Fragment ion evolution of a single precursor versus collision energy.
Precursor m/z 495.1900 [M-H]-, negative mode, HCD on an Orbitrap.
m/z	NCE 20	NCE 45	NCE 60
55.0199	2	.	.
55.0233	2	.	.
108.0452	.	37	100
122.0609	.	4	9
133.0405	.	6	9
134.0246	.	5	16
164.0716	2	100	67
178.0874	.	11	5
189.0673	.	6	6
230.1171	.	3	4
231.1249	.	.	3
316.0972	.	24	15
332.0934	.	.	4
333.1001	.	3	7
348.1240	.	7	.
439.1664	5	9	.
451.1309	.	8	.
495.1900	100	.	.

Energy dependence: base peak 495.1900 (C25H28ClN6O3-) at low CE -> 108.0452 (C6H6NO-) at high CE.
Formula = C25H29ClN6O3
Smiles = CCC(=O)Nc1cccc(Oc2nc(Nc3ccc(N4CCN(C)CC4)cc3OC)ncc2Cl)c1
